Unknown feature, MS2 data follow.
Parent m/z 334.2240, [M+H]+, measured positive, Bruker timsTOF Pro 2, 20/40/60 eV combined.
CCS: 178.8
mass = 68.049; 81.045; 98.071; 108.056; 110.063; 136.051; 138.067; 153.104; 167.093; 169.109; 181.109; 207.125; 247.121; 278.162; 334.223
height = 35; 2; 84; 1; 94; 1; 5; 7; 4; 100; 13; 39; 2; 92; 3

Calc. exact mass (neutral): 333.2165. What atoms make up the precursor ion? C17H28N5O2+. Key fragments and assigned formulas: 278.162 C13H20N5O2+, 207.125 C10H15N4O+, 181.109 C8H13N4O+, 169.109 C7H13N4O+, 153.104 C8H13N2O+, 138.067 C6H8N3O+, 98.071 C4H8N3+, 68.049 C4H6N+. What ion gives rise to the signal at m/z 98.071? C4H8N3+. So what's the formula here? C17H27N5O2. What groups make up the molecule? amide, tertiary amine, pyrazole. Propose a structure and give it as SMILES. c1(CN(C)CC(=O)Nc2cc(C)nn2C(C)(C)C)c(C)noc1C.
